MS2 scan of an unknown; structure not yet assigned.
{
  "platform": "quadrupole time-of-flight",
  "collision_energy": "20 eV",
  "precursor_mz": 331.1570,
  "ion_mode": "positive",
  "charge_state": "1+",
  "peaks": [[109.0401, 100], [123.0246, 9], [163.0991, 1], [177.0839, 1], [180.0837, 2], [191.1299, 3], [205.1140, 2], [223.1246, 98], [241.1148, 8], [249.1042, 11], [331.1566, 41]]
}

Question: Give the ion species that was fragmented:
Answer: [M+H]+
Question: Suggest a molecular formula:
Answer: C17H19FN4O2
Question: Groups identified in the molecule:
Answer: amide, benzene ring, pyrazole, aryl fluoride
Question: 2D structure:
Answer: C1CN(C(=O)c2ccc(F)cc2)CCCN1C(=O)c1cn[nH]c1C
